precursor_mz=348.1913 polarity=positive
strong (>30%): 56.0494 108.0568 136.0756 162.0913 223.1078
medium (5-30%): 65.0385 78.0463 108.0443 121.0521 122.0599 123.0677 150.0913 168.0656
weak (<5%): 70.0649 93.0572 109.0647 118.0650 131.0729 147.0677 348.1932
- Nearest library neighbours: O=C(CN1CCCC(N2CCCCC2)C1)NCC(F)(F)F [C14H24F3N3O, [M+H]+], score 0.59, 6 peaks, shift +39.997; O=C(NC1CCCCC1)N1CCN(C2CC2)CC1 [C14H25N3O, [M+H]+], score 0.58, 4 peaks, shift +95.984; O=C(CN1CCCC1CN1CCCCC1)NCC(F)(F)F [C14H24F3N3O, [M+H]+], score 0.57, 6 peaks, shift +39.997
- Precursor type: [M+H]+
- what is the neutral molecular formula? C18H25N3O4
- Annotate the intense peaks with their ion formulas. 223.1078 C11H15N2O3+, 162.0913 C10H12NO+, 150.0913 C9H12NO+, 136.0756 C8H10NO+, 123.0677 C7H9NO+, 122.0599 C7H8NO+, 108.0568 C7H8O+, 56.0494 C3H6N+
- Does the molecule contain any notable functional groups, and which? methoxy, urea, carbamate, benzene ring
- Any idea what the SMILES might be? COc1ccc(N2CC(CNC(=O)NC3CCCCC3)OC2=O)cc1
- Instrument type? Orbitrap ID-X, MSn scans merged into one pseudo-MS2
- CE: merged NCE 15/20/40/60
